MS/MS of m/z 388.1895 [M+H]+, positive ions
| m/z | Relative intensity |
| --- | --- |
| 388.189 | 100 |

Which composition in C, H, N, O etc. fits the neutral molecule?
C20H26ClN5O
Rings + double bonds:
10
Instrument:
Orbitrap ID-X
Which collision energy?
20% (normalized)
